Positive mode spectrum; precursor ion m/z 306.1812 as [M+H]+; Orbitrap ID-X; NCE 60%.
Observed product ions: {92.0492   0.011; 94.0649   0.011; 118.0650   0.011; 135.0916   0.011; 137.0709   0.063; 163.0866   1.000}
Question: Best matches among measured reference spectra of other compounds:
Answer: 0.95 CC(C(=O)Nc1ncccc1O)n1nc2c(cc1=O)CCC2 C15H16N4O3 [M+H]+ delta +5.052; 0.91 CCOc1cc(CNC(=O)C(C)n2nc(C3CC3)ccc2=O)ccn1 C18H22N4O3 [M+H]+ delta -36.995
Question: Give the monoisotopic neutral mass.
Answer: 305.1739
Question: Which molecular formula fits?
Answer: C16H23N3O3
Question: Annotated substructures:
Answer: amide
Question: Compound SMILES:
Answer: CC(C(=O)NCC1CCOCC1)n1nc2c(cc1=O)CCC2
